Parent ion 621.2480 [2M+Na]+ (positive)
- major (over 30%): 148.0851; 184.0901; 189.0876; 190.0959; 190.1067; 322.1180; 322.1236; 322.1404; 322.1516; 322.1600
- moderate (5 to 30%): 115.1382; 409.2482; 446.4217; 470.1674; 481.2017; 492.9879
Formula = C13H21N3O3S
Fragments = 190.0959 C8H13N3NaO+; 148.0851 C6H11N3Na+
Groups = amide; sulfone; pyrazole
Smiles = CCCc1cc(NC(=O)CS(=O)(=O)C2CCCC2)n[nH]1
Name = 2-(cyclopentanesulfonyl)-N-(5-propyl-1H-pyrazol-3-yl)acetamide
Instrument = Bruker timsTOF Pro 2
Collision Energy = 60 eV
Ccs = 240.6
